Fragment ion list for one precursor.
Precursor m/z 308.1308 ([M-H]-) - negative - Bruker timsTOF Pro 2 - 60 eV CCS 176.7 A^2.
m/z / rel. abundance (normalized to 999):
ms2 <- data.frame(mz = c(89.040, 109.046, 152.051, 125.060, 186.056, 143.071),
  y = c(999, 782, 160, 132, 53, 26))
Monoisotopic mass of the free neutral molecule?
309.1376
Identify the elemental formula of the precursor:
C16H19FNO4-
Note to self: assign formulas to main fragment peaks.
125.060 C7H9O2-; 109.046 C7H6F-; 89.040 C7H5-
What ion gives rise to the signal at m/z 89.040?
C7H5-
Loss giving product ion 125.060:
C9H10FNO2
Elemental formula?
C16H20FNO4
Hydrogen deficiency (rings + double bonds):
7
What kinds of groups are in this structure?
carboxylic acid; amide; benzene ring; aryl fluoride
Structure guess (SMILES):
Cc1cc(F)cc(C(=O)NCC(C(=O)O)C2CCOCC2)c1
Which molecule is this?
3-[(3-fluoro-5-methylphenyl)formamido]-2-(oxan-4-yl)propanoic acid
